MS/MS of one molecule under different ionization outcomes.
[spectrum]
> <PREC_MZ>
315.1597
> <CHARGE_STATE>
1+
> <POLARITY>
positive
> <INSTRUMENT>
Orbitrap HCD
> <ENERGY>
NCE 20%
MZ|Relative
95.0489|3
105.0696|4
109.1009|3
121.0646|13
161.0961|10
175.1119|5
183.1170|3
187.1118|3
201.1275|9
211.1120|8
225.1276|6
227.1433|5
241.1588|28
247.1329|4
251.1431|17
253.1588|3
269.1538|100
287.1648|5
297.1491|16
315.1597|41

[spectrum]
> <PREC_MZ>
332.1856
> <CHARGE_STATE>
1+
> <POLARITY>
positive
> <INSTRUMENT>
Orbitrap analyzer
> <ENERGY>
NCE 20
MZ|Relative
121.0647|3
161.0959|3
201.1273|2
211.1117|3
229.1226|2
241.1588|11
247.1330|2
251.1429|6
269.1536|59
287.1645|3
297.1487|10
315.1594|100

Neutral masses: 314.1524 from 315.1597 as [M+H]+; 314.1518 from 332.1856 as [M+NH4]+.
{"formula": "C19H22O4", "fragments": "from the [M+NH4]+ precursor, 315.1594 C19H23O4+; 297.1487 C19H21O3+; 269.1536 C18H21O2+; 251.1429 C18H19O+; 241.1588 C17H21O+", "class": "Prenol lipids / Diterpenoids", "smiles": "CC1=CC(=O)CC2C1CCC(C)C21COC(c2ccoc2)C1=O"}
